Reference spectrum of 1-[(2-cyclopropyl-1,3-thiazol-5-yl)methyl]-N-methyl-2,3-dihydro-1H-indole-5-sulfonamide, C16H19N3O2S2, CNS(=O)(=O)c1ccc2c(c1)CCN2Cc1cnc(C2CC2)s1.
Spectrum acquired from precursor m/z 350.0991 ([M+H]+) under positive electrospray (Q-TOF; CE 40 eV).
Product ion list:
big peaks, > 30 %: 138.0379 [C7H8NS+]; 225.0697 [C10H13N2O2S+]. mid-size peaks, 5–30 %: 126.0381 [C6H8NS+]; 131.0739 [C9H9N+]; 255.0953 [C15H15N2S+]. small peaks, ≤ 5 %: 94.0661; 105.0579; 111.0273 [C6H7S+]; 124.0223 [C6H6NS+]; 130.0658 [C9H8N+].
